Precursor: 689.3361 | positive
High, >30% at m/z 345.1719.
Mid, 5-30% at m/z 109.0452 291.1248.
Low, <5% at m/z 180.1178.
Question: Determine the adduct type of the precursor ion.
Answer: [2M+H]+
Question: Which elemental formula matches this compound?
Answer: C18H21FN4O2
Question: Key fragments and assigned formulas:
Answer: 345.1719 C18H22FN4O2+; 291.1248 C14H16FN4O2+; 109.0452 C7H6F+
Question: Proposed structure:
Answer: O=C(C1CCc2n[nH]c(=O)n2C1)N(Cc1ccccc1F)CC1CC1
Question: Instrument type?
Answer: Bruker timsTOF Pro 2
Question: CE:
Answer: stepped 20/40/60 eV
Question: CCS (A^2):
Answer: 262.6
